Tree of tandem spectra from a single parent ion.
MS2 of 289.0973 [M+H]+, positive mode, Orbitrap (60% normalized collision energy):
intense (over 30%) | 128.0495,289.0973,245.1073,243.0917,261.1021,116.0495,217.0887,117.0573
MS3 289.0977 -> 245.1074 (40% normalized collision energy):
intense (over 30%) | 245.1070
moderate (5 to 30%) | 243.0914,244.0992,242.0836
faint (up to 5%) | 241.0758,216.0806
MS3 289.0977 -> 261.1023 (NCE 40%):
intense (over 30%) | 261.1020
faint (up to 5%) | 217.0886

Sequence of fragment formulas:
C18H13N2O2+ -(CO2)-> C17H13N2+
C18H13N2O2+ -(CO)-> C17H13N2O+
What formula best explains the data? C18H12N2O2
Molecule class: Quinoline carboxylic acids
Propose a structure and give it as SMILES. c1cccc2c(C(=O)O)cc(-c3c[nH]c4ccccc34)nc12
